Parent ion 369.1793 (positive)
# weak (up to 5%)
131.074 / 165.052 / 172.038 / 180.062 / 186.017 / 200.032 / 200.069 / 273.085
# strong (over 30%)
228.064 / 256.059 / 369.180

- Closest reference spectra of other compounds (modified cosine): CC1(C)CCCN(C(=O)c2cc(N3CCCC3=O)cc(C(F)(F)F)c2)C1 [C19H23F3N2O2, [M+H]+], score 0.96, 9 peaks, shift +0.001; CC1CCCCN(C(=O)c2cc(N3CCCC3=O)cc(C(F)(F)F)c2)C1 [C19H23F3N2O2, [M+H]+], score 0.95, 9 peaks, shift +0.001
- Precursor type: [M+H]+
- Based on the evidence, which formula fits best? C19H23F3N2O2
- Assigned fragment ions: 256.059 C12H9F3NO2+; 228.064 C11H9F3NO+; 200.069 C10H9F3N+; 200.032 C9H5F3NO+; 172.038 C8H5F3N+
- Which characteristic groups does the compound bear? amide; lactam; benzene ring; piperidine; trifluoromethyl
- Any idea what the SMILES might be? CC1CCCC(C)N1C(=O)c1cc(N2CCCC2=O)cc(C(F)(F)F)c1
- Compound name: 1-{3-[(2R,6S)-2,6-dimethylpiperidine-1-carbonyl]-5-(trifluoromethyl)phenyl}pyrrolidin-2-one
- Which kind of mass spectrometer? Bruker timsTOF Pro 2
- Energy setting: stepped 20/40/60 eV
- Collision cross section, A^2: 188.7
